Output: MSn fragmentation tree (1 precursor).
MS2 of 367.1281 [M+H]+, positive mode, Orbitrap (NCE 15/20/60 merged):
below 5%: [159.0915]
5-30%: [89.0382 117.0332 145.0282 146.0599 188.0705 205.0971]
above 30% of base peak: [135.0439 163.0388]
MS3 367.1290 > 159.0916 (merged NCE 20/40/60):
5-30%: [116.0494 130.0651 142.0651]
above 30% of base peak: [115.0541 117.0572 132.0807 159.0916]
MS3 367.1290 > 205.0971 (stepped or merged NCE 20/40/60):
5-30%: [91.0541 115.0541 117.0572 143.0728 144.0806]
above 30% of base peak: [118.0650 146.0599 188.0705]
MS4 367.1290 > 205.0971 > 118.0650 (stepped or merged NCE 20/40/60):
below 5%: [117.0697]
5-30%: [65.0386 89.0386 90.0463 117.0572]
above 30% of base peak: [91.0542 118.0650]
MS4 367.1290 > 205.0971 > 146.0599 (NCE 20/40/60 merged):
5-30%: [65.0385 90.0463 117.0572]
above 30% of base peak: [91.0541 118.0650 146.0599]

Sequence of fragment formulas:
C20H19N2O5+ -(C10H8O5)-> C10H11N2+
C20H19N2O5+ -(C9H6O3)-> C11H13N2O2+ -(C3H5NO2)-> C8H8N+
C20H19N2O5+ -(C9H6O3)-> C11H13N2O2+ -(C2H5NO)-> C9H8NO+
What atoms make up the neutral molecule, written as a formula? C20H18N2O5. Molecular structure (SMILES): O=C(C=Cc1ccc(O)c(O)c1)NC(Cc1c[nH]c2ccccc12)C(=O)O. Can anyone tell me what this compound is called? N-Caffeoyltryptophan.
